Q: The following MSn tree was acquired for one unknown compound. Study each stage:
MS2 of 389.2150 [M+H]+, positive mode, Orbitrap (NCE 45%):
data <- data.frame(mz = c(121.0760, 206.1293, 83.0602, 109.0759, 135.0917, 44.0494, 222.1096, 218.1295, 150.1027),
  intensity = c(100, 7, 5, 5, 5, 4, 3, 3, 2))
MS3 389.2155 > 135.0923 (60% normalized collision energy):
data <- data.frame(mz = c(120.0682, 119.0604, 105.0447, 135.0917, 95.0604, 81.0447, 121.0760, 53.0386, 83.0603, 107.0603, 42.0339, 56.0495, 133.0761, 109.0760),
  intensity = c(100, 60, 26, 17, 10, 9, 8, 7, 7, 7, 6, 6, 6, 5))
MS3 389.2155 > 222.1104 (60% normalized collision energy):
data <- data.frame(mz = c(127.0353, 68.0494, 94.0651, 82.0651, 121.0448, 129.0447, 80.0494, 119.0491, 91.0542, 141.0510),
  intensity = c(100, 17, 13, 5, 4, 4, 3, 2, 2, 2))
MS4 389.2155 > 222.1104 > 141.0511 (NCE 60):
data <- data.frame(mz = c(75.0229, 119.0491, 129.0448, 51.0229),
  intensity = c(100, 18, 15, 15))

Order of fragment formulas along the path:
C21H27F2N4O+ -(C8H13N3O)-> C13H14F2N+ -(C5H7N)-> C8H7F2+
formula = C21H26F2N4O
smiles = c1(F)cccc(F)c1CCCN1CC(NC(=O)C2CC2)C(c2nccn2C)C1
